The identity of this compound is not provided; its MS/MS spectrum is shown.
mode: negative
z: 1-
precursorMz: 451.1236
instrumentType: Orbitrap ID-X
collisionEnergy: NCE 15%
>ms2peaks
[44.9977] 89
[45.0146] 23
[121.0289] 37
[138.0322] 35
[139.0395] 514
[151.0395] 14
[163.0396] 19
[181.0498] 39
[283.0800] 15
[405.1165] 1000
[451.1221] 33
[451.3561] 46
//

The [M+HCOO]- assignment implies a neutral mass of 451.1236 - 44.9982 = 406.1254 Da.
Got 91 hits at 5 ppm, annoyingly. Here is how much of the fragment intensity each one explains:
C19H17F3N4O3 +0.3 ppm, 100%
C16H22Cl2F2N6 +0.7 ppm, 100%
C20H22O9 -2.4 ppm, 99%
Rather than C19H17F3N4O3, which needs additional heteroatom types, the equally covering C20H22O9 is selected (-2.4 ppm, RDBE 10).
Subformula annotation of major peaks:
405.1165 C20H21O9-, loss of formic acid from the adduct (CH2O2)
181.0498 C9H9O4-, loss of C12H14O7
139.0395 C7H7O3-, loss of C14H16O8
138.0322 C7H6O3-, loss of C14H17O8
121.0289 C7H5O2-, loss of C14H18O9
44.9977 CHO2-, loss of C20H22O9
The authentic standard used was Nigracin, C20H22O9, SMILES O=C(OCC1OC(Oc2ccc(O)cc2CO)C(O)C(O)C1O)c1ccccc1.
Natural-product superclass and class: Shikimates and Phenylpropanoids; Phenolic acids (C6-C1)
Where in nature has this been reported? Itoa orientalis
